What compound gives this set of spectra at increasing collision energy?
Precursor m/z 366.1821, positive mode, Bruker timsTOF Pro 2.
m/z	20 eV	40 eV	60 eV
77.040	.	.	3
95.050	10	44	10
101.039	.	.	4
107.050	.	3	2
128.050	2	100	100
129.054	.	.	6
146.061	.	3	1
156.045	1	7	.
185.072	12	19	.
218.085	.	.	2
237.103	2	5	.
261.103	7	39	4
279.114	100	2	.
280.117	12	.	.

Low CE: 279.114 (C17H15N2O2+) most intense. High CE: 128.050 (C9H6N+) most intense.
What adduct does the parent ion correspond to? [M+H]+
Major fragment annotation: 279.114 C17H15N2O2+; 261.103 C17H13N2O+; 185.072 C11H9N2O+; 128.050 C9H6N+; 95.050 C6H7O+
Predicted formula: C21H23N3O3
Propose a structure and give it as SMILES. Cc1ccc(C(CNC(=O)c2ccc3ccccc3n2)N2CCOCC2)o1
What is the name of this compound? N-[2-(5-methylfuran-2-yl)-2-(morpholin-4-yl)ethyl]quinoline-2-carboxamide
